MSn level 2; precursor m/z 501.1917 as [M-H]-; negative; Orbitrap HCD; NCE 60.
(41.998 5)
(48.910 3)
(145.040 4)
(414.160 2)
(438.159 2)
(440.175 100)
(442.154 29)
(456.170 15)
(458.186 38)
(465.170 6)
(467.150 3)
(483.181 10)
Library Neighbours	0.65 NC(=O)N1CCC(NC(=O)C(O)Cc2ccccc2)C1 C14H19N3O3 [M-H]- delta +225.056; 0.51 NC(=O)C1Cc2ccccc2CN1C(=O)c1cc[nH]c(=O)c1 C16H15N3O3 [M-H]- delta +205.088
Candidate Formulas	C18H36ClF4N2O5P (+0.7 ppm), C14H29F6N8O3P (-2.9 ppm), C31H26N4O3 (-3.0 ppm), C14H30F4N6O9 (-4.1 ppm), C17H33Cl2F5N6O (-4.6 ppm); 178 CHNOPSFCl formulas within 5 ppm
Formula	C31H26N4O3
Fragments	483.181 C31H23N4O2-; 458.186 C30H24N3O2-; 456.170 C30H22N3O2-; 442.154 C29H20N3O2-; 440.175 C30H22N3O-
Smiles	Cc1c(-c2ccc(C(N)=O)c3[nH]c4cc(C(C)(C)O)ccc4c23)cccc1-n1cnc2ccccc2c1=O
